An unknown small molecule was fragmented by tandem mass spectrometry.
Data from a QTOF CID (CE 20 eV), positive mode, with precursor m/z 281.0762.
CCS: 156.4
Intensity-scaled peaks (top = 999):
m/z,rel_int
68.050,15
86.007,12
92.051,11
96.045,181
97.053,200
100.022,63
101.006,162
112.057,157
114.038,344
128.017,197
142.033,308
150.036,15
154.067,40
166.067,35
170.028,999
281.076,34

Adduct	[M+H]+
Neutral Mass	280.0682
Precursor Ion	C13H14FN2O2S+
Formula	C13H13FN2O2S
Groups	amide; thioether; benzene ring; aryl fluoride
Smiles	Cc1cc(CSCC(=O)Nc2ccccc2F)on1
Name	N-(2-fluorophenyl)-2-{[(3-methyl-1,2-oxazol-5-yl)methyl]sulfanyl}acetamide
